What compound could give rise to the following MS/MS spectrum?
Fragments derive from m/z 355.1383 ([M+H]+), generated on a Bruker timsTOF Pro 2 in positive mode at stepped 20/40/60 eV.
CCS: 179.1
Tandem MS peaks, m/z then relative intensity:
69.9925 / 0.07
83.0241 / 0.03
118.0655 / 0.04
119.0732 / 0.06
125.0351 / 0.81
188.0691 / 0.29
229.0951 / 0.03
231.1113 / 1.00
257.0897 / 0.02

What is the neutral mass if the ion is [M+H]+? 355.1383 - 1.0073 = 354.1310 Da.
83 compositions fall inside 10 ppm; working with C16H17F3N4O2 (+1.9 ppm; RDBE 9).
Given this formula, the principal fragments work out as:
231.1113 C11H14F3N2+, loss of C5H4N2O2
188.0691 C9H9F3N+, loss of C7H9N3O2
125.0351 C5H5N2O2+, loss of C11H13F3N2
118.0655 C8H8N+, loss of C8H10F3N3O2
83.0241 C3H3N2O+, loss of C13H15F3N2O
Formula C16H17F3N4O2 - structure Cc1cc(NC(=O)N2CCN(c3ccc(C(F)(F)F)cc3)CC2)no1.
